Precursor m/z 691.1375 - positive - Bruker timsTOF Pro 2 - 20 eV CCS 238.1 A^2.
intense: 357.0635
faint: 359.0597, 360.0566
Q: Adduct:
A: [2M+Na]+
Q: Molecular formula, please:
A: C14H14N4O4S
